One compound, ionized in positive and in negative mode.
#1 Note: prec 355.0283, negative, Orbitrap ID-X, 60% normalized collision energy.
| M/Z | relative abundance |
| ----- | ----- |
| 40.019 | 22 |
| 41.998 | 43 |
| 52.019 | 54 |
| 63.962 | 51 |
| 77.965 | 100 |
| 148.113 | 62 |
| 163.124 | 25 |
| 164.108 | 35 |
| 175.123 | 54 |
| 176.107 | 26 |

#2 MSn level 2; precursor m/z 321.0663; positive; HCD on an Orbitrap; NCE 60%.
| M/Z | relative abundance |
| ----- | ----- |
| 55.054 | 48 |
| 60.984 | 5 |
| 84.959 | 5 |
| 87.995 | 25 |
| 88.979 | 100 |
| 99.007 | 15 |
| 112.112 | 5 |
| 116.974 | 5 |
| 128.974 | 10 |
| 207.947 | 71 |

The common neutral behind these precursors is 320.0589 from 355.0283 as [M+Cl]-; 320.0590 from 321.0663 as [M+H]+.
formula: C12H17ClN2O4S
fragments: from the [M+Cl]- precursor, 176.107 C11H14NO-; 77.965 NO2S-; 63.962 O2S-; 52.019 C3H2N-; 41.998 CNO-
smiles: CCC1CCCN(C(=O)c2cc(S(N)(=O)=O)oc2Cl)C1
